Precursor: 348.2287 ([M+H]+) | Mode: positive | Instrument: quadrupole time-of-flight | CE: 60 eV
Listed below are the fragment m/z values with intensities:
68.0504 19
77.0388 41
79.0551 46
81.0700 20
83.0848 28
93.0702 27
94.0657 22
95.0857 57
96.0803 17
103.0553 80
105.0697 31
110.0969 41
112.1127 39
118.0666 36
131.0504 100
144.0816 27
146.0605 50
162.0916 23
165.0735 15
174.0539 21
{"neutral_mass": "347.2209", "fragments": "146.0605 C9H8NO+, 131.0504 C9H7O+, 112.1127 C7H14N+, 110.0969 C7H12N+, 103.0553 C8H7+, 95.0857 C7H11+, 79.0551 C6H7+, 77.0388 C6H5+", "diagnostic_ions": "77.0388 = phenyl", "formula": "C19H29N3O3", "smiles": "CNC(=O)c1cccc(CCNC(=O)N2CCCC(C)(OC)CC2)c1"}
